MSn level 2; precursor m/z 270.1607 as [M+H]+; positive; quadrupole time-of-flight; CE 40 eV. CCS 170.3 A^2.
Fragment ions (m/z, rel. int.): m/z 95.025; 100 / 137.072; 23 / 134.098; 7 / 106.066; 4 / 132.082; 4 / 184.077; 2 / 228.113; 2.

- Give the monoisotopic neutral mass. 269.1528
- Formula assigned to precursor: C16H20N3O+
- Peak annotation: 137.072 C7H9N2O+; 134.098 C9H12N+; 132.082 C9H10N+; 106.066 C7H8N+; 95.025 C4H3N2O+
- Note: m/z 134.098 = C9H12N+
- What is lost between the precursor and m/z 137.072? C9H11N
- Formula: C16H19N3O
- What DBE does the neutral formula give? 9
- Structural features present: amide; benzene ring; pyrazole
- Elucidated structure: CC(C)n1cc(C(=O)Nc2ccc3c(c2)CCC3)cn1
